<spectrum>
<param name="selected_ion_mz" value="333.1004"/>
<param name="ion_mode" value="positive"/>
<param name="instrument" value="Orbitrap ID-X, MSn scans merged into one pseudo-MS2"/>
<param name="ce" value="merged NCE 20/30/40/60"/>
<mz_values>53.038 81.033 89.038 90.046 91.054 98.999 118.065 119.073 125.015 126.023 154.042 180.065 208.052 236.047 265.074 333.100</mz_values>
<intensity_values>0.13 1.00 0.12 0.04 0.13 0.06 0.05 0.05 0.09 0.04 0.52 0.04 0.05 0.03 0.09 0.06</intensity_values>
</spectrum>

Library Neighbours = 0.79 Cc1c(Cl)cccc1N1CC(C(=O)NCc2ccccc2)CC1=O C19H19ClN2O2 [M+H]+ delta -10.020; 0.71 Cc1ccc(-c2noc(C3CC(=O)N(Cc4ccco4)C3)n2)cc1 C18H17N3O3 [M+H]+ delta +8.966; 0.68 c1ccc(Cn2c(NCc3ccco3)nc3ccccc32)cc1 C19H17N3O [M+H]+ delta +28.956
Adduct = [M+H]+
Candidate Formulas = C8H19ClFN6O3P (+0.7 ppm), C17H17ClN2O3 (+1.1 ppm), C13H18F2N4S2 (-2.9 ppm), C12H17ClF4N2O2 (+5.0 ppm); 37 CHNOPSFCl formulas within 5 ppm
Formula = C17H17ClN2O3
Precursor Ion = C17H18ClN2O3+
Diagnostic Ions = 125.015 = chlorobenzyl
Name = 1-(3-chloro-4-methylphenyl)-N-(furan-2-ylmethyl)-5-oxopyrrolidine-3-carboxamide
Smiles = Cc1ccc(N2CC(C(=O)NCc3ccco3)CC2=O)cc1Cl
